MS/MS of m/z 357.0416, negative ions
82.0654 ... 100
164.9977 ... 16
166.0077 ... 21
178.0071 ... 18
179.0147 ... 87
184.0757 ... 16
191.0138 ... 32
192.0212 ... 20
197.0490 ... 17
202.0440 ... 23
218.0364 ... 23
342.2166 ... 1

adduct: [M-H]-
candidate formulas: C15H16Cl2N2O4 (+0.5 ppm), C12H16ClFO9 (+6.1 ppm), C14H13ClF2N4OS (+6.2 ppm), C9H14F4O10 (-9.6 ppm); 152 CHNOPSFCl formulas within 10 ppm
formula: C15H16Cl2N2O4
fragments: 192.0212 C10H7ClNO-; 166.0077 C8H5ClNO-; 82.0654 C5H8N-
smiles: CNC(=O)C1CCC(C(=O)O)N(C(=O)c2cc(Cl)ccc2Cl)C1
instrument: Bruker timsTOF Pro 2
collision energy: 60 eV
ccs: 178.0
